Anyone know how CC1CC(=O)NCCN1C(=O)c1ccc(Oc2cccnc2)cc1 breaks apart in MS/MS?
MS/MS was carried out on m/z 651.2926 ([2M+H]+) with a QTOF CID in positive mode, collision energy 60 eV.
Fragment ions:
major: 198.0563 [C12H8NO2+]
moderate: 111.0913 [C6H11N2+] / 199.0553
minor: 150.0569 [C8H8NO2+] / 201.0701 / 232.1470 / 242.0975
CCS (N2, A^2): 238.0
